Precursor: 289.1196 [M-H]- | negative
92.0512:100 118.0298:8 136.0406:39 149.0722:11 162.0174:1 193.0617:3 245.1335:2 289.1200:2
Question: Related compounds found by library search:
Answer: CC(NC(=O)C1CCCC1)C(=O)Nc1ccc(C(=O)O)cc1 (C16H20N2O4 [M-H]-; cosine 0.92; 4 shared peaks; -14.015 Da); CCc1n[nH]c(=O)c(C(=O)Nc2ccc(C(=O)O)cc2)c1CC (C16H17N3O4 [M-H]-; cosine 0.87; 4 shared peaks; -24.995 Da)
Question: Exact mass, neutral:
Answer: 290.1267
Question: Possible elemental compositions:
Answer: C15H18N2O4 (+0.8 ppm), C16H14N6 (-3.9 ppm), C8H15FN8O3 (+6.1 ppm); 27 CHNOPSFCl formulas within 10 ppm
Question: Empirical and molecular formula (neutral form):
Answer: C15H18N2O4
Question: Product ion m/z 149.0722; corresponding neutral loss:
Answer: C7H8O3
Question: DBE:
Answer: 8
Question: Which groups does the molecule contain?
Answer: carboxylic acid; amide; lactam; benzene ring
Question: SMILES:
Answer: O=C(CN1CCCCCC1=O)Nc1ccc(C(=O)O)cc1
Question: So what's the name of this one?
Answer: 4-[2-(2-oxoazepan-1-yl)acetamido]benzoic acid
Question: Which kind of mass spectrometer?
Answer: Bruker timsTOF Pro 2
Question: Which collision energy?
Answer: 40 eV
Question: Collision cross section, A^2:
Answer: 172.7
